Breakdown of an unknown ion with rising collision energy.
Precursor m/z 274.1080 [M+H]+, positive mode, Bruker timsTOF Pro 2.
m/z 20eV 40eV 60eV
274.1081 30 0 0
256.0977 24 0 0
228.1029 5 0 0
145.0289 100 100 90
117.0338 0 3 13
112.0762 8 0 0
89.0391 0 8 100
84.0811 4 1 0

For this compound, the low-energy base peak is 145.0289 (C9H5O2+) and the high-energy base peak is 89.0391 (C7H5+).
1. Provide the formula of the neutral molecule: C15H15NO4
2. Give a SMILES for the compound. O=C(O)C1CCCN(C(=O)c2coc3ccccc23)C1
